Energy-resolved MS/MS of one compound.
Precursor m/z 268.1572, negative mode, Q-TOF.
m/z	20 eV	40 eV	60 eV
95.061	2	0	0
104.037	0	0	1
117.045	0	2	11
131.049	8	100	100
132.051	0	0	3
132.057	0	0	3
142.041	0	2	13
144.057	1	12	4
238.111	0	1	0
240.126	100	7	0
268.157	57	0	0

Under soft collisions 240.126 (C13H14N5-) leads; under hard collisions 131.049 (C7H5N3-) leads.
{"adduct": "[M-H]-", "fragments": "240.126 C13H14N5-, 144.057 C8H6N3-, 142.041 C8H4N3-, 131.049 C7H5N3-, 117.045 C7H5N2-", "formula": "C15H19N5", "smiles": "CCn1c(NCc2cc(C)nn2C)nc2ccccc21", "name": "N-[(1,3-dimethyl-1H-pyrazol-5-yl)methyl]-1-ethyl-1H-1,3-benzodiazol-2-amine"}
